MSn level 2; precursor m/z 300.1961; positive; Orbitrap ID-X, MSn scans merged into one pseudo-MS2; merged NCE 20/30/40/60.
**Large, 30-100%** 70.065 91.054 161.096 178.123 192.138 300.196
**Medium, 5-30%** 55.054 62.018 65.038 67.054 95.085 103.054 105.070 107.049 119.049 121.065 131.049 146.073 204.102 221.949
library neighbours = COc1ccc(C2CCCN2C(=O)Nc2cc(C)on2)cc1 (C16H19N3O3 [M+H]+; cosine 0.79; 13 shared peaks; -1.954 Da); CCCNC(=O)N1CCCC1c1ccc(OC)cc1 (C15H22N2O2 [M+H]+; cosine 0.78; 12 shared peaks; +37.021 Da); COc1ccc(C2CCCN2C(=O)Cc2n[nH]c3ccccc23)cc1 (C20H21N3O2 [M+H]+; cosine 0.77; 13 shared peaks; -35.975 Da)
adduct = [M+H-H2O]+
neutral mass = 317.1991
formula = C19H27NO3
smiles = COc1ccccc1C1CCCN1C(=O)CC1(O)CCCCC1
